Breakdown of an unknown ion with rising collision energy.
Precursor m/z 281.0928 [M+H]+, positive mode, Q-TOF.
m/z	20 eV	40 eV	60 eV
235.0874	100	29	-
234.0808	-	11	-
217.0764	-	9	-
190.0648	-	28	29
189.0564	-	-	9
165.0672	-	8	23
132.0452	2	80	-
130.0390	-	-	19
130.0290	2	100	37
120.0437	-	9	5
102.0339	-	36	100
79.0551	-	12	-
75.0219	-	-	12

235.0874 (C15H11N2O+) is most intense at low collision energy but is overtaken by 102.0339 (C7H4N+) at high collision energy.
Question: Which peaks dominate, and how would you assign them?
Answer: 235.0874 C15H11N2O+, 234.0808 C15H10N2O+, 132.0452 C8H6NO+, 130.0290 C8H4NO+, 102.0339 C7H4N+, 79.0551 C6H7+, 75.0219 C6H3+
Question: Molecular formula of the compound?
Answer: C16H12N2O3
Question: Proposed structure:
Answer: N#Cc1cccc(C(=O)Nc2cccc(CC(=O)O)c2)c1
Question: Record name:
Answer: 2-[3-(3-cyanobenzamido)phenyl]acetic acid
